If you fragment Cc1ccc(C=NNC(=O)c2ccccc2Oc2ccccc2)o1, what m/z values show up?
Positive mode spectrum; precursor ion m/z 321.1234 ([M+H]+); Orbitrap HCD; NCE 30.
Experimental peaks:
dominant (>30%): 197.0597 [C13H9O2+]
intermediate (5-30%): 108.0443 [C6H6NO+] 303.1129 [C19H15N2O2+]
minor (<5%): 194.0601 [C13H8NO+] 221.0711 [C14H9N2O+] 239.0816 [C14H11N2O2+] 321.1233 [C19H17N2O3+]
